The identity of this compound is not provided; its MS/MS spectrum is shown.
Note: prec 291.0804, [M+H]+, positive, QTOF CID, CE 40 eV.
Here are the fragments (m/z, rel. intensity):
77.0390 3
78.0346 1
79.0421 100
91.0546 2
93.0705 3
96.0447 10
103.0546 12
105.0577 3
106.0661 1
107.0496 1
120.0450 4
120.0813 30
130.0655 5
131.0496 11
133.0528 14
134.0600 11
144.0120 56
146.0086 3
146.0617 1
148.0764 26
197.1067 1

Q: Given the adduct [M+H]+, what is the neutral mass? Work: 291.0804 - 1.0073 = 290.0731 Da.
There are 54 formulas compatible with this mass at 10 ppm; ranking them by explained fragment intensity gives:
C12H8F2N6O +1.2 ppm, 100%
C11H15FN2O4S -1.8 ppm, 100%
C10H13F2N4O2P -4.5 ppm, 100%
C11H12F2N2O5 +5.8 ppm, 100%
C14H14N2O3S +2.1 ppm, 99%
C14H14N2O3S and C12H8F2N6O tie on the fragments. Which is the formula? C14H14N2O3S (+2.1 ppm, RDBE 9).
Annotated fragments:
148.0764 C9H10NO+, loss of C5H5NO2S
144.0120 C5H6NO2S+, loss of C9H9NO
134.0600 C8H8NO+, loss of C6H7NO2S
133.0528 C8H7NO+, loss of C6H8NO2S
131.0496 C9H7O+, loss of C5H8N2O2S
130.0655 C9H8N+, loss of C5H7NO3S
120.0813 C8H10N+, loss of C6H5NO3S
103.0546 C8H7+, loss of C6H8N2O3S
79.0421 C5H5N+, loss of C9H10NO3S
Suggested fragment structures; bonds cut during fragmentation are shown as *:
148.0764 *N1c2ccccc2OCC1C
144.0120 *S(=O)(=O)c1cccnc1
134.0600 *C1COc2ccccc2N1*
133.0528 *C1COc2ccccc2N1*
The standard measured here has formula C14H14N2O3S and structure C1Oc2ccccc2N(S(=O)(=O)c2cccnc2)C1C.
